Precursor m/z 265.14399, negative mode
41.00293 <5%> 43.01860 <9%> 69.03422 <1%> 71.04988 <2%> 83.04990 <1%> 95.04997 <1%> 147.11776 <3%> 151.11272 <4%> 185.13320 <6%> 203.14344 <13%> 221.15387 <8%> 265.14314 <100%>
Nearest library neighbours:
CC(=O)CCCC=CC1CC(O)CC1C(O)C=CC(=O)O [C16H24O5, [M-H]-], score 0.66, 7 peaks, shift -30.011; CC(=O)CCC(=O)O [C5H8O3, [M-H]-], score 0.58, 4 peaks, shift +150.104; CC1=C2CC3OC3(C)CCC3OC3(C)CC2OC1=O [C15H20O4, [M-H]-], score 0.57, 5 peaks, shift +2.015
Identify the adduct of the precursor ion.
[M-H]-
Which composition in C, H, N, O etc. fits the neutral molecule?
C15H22O4
Assigned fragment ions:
221.15387 C14H21O2-; 203.14344 C14H19O-; 185.13320 C14H17-; 43.01860 C2H3O-; 41.00293 C2HO-
Structural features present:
carboxylic acid, alcohol
Write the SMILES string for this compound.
C=C(C(=O)O)C1CC2(C)C(O)CCC23OC1CC3C
MS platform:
Orbitrap ID-X, MSn scans merged into one pseudo-MS2
Which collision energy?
merged NCE 20/40/45/60
